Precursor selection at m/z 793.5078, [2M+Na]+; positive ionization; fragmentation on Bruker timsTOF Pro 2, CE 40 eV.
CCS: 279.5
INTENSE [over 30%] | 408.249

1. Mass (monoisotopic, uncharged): 385.2590
2. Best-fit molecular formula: C20H31N7O
